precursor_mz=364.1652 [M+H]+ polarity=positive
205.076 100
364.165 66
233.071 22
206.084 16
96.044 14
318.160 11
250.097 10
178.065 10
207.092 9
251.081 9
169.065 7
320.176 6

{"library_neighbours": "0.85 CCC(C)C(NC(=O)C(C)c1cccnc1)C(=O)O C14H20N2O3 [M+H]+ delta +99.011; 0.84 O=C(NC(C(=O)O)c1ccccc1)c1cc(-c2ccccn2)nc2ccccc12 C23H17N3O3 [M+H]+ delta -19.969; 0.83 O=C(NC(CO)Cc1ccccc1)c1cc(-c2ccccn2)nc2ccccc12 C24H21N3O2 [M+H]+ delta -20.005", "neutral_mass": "363.1583", "formula": "C21H21N3O3", "precursor_ion": "C21H22N3O3+", "fragments": "318.160 C20H20N3O+, 233.071 C15H9N2O+, 206.084 C14H10N2+, 205.076 C14H9N2+, 96.044 C5H6NO+", "smiles": "CC(C)CC(NC(=O)c1cc(-c2ccccn2)nc2ccccc12)C(=O)O", "name": "(S)-4-methyl-2-(2-(pyridin-2-yl)quinoline-4-carboxamido)pentanoic acid", "instrument": "Orbitrap ID-X, MSn scans merged into one pseudo-MS2", "collision_energy": "merged NCE 20/40/45/60"}
